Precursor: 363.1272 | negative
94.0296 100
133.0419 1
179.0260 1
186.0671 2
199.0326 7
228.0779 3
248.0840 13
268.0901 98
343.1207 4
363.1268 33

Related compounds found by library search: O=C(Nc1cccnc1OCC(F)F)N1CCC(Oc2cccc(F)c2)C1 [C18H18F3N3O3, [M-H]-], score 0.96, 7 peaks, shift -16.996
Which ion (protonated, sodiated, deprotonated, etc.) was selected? [M-H]-
Possible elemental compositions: C17H18F2N4O3 (-0.6 ppm), C15H24O10 (-6.8 ppm), C14H21F5O5 (+9.8 ppm); 105 CHNOPSFCl formulas within 10 ppm
What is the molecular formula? C17H18F2N4O3
Formula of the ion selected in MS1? C17H17F2N4O3-
What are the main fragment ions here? 343.1207 C17H16FN4O3-; 268.0901 C12H12F2N3O2-; 248.0840 C12H11FN3O2-; 199.0326 C8H5F2N2O2-; 94.0296 C5H4NO-
Give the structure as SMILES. O=C(Nc1cccnc1OCC(F)F)N1CCC(Oc2cccnc2)C1
Which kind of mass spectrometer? Bruker timsTOF Pro 2
CE: 20 eV
Collision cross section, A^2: 186.3
